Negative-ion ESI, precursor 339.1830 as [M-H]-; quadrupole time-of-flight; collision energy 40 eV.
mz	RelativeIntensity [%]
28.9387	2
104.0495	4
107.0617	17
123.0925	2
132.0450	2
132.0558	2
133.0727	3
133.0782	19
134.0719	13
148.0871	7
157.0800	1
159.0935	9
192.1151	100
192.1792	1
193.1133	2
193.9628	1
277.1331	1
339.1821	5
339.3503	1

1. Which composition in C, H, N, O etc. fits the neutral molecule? C19H24N4O2
2. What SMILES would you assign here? O=C(CN1CCc2nc[nH]c2C12CCOCC2)NCc1ccccc1
3. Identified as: N-benzyl-2-{3,5,6,7-tetrahydrospiro[imidazo[4,5-c]pyridine-4,4'-oxan]-5-yl}acetamide
